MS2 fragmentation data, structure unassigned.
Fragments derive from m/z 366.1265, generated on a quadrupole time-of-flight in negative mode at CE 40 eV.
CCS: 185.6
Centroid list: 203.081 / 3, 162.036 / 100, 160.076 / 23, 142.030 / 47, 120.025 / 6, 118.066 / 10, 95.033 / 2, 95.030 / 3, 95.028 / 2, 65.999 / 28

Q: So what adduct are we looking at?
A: [M-H]-
Q: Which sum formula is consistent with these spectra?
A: C20H18FN3O3
Q: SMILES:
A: c1(C(C)NC(=O)c2cc(-c3ccccc3F)on2)cccc(NC(C)=O)c1
